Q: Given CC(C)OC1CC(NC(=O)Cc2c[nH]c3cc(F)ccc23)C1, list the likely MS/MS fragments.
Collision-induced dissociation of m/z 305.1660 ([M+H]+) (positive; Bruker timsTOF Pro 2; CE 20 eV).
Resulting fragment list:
Tall (30-100%): 263.120 / 148.056. Medium (5-30%): 305.167 / 245.109 / 88.076 / 130.123. Short (0-5%): 70.065 / 203.062.
